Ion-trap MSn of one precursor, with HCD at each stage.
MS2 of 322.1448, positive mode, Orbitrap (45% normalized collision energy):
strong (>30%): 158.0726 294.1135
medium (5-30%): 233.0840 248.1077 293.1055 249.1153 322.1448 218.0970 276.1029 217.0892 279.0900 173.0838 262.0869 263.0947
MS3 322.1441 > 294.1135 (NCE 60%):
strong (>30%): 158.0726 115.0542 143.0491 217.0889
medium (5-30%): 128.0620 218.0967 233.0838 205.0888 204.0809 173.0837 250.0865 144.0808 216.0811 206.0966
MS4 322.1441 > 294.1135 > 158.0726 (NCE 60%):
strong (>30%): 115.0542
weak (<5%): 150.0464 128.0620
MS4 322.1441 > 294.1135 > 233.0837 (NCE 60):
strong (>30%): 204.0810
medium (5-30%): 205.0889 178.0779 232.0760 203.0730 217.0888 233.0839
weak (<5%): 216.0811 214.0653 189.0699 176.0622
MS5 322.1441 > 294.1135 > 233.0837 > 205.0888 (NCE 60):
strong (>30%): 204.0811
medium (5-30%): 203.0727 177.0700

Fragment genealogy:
C20H20NO3+ -(C2H4)-> C18H16NO3+ -(C7H6NO2)-> C11H10O+
C20H20NO3+ -(C2H4)-> C18H16NO3+ -(C2H5O2)-> C16H11NO+ -(CO)-> C15H11N+
ADDUCT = [M+H]+
FORMULA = C20H19NO3
SMILES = CCOC(=O)c1cccc(Nc2cc(OC)cc3ccccc23)c1
NAME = CDC25B-IN-1
